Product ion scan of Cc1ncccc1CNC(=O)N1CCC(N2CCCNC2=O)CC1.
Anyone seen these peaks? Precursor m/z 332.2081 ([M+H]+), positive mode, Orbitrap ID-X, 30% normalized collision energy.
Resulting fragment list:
210.1238 ... 100 C10H16N3O2+ | 101.0709 ... 21 C4H9N2O+ | 184.1446 ... 13 C9H18N3O+ | 149.0710 ... 8 C8H9N2O+ | 332.2080 ... 7 C17H26N5O2+ | 84.0807 ... 4 C5H10N+ | 106.0651 ... 3 C7H8N+ | 167.1180 ... 3 C9H15N2O+ | 139.0866 ... 2 C7H11N2O+
